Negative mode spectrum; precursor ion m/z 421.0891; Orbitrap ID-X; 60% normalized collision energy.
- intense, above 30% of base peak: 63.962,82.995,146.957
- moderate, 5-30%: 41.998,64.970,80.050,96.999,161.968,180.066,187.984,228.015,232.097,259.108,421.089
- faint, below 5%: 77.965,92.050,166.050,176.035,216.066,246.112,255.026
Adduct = [M-H]-
Formula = C19H22N2O5S2
Precursor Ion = C19H21N2O5S2-
Fragments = 161.968 C4H4NO2S2-; 146.957 C4H3O2S2-; 82.995 C4H3S-; 80.050 C5H6N-; 63.962 O2S-
Smiles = COc1cc(OC)cc(C(=O)N2CC3CC2CC3NS(=O)(=O)c2cccs2)c1
